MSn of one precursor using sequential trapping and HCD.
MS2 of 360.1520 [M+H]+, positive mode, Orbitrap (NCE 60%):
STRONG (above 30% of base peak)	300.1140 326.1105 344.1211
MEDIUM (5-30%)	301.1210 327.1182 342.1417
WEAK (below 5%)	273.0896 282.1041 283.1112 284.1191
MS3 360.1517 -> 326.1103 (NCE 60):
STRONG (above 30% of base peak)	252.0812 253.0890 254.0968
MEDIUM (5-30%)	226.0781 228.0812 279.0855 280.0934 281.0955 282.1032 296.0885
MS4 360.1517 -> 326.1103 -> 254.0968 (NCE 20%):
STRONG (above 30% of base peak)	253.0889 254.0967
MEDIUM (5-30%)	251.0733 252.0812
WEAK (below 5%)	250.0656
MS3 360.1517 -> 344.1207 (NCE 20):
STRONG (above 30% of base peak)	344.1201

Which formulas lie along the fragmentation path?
C20H19BN3O3+ -(CH6O)-> C19H13BN3O2+
C20H19BN3O3+ -(CH4)-> C19H15BN3O3+
{"formula": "C20H18BN3O3", "smiles": "COc1c(B(O)O)cccc1-c1nc2ccc3[nH]ncc3c2c2c1CCC2"}
